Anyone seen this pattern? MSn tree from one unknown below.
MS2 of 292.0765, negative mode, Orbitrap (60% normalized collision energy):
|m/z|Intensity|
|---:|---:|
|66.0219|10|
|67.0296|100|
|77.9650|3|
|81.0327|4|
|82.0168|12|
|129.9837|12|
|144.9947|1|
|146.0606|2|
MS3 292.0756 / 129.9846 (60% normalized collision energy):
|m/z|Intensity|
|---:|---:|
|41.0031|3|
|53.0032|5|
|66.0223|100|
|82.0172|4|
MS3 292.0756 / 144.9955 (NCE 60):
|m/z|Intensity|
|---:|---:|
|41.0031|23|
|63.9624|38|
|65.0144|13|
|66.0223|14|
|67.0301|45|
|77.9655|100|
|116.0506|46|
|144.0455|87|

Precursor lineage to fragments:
C13H14N3O3S-, minus C10H12NO gives C3H2N2O2S-
{"adduct": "[M-H]-", "formula": "C13H15N3O3S", "smiles": "COc1cccc2c1CCC2NS(=O)(=O)c1cn[nH]c1"}
